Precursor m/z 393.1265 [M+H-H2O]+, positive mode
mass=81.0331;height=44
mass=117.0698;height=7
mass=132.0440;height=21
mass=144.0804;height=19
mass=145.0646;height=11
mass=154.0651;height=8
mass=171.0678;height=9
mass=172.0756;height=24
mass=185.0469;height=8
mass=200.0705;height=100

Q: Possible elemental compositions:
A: C22H22N2O4S (-0.6 ppm), C14H30Cl2FN2O4P (-1.6 ppm), C23H23FN2S2 (+2.7 ppm), C24H23ClO4 (+3.2 ppm), C17H17F3N6O3 (-4.0 ppm); 101 CHNOPSFCl formulas within 5 ppm
Q: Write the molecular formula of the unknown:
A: C22H22N2O4S
Q: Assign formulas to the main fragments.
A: 132.0440 C8H6NO+
Q: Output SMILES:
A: O=C(Nc1ccccc1OC)c1c(NC(=O)c2ccco2)sc2c1CCC(C)C2
Q: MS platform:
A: Orbitrap ID-X
Q: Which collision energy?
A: NCE 60
